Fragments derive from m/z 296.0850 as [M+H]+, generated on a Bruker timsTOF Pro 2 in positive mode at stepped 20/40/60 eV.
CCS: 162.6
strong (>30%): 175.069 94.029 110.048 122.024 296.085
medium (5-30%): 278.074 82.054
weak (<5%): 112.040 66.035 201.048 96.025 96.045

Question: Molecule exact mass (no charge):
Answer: 295.0768
Question: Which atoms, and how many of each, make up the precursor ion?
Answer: C13H12F2N3O3+
Question: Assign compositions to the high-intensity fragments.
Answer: 278.074 C13H10F2N3O2+, 175.069 C7H9F2N2O+, 110.048 C5H6N2O+, 82.054 C4H6N2+
Question: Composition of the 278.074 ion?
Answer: C13H10F2N3O2+
Question: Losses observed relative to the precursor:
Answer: H2O (water) to 278.074
Question: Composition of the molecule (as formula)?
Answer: C13H11F2N3O3
Question: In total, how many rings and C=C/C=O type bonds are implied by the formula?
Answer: 9
Question: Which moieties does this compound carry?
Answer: amide, pyridine
Question: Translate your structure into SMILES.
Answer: O=C(Nc1cccnc1OCC(F)F)c1ncccc1O
